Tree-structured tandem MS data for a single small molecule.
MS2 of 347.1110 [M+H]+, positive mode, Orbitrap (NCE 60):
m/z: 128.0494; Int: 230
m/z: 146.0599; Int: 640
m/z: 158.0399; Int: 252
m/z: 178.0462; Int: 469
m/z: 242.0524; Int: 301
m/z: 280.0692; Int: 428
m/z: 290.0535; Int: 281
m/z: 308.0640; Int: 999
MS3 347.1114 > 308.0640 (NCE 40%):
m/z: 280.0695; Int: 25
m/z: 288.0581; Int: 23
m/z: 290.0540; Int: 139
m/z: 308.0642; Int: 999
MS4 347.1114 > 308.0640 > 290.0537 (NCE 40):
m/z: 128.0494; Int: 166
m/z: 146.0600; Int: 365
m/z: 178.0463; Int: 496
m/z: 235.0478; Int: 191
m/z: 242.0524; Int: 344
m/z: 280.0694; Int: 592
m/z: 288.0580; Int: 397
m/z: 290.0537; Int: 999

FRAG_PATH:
C17H14F3N4O+ -(FH6N)-> C17H8F2N3O+ -(H2O)-> C17H6F2N3+
1. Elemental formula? C17H13F3N4O
2. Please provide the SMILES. C=CCNC(=O)c1cnn2c(C(F)(F)F)cc(-c3ccccc3)nc12
